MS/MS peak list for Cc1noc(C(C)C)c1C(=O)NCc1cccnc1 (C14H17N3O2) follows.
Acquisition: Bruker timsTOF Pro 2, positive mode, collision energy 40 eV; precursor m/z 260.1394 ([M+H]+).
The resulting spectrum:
ABUNDANT [>30%]: 82.029 [C4H4NO+] / 92.050 [C6H6N+] / 93.058 [C6H7N+] / 107.061 [C6H7N2+] / 135.056 [C7H7N2O+] / 152.071 [C8H10NO2+]
LESS ABUNDANT [5-30%]: 65.039 / 80.050 [C5H6N+] / 82.065 [C5H8N+] / 96.081 [C6H10N+] / 109.077 [C6H9N2+] / 124.076 [C7H10NO+] / 202.062 [C10H8N3O2+] / 260.139 [C14H18N3O2+]
LOW ABUNDANCE [<5%]: 71.049 / 108.044 [C6H6NO+] / 110.060 [C6H8NO+] / 119.061 [C7H7N2+] / 131.060 [C8H7N2+] / 136.041 [C7H6NO2+]
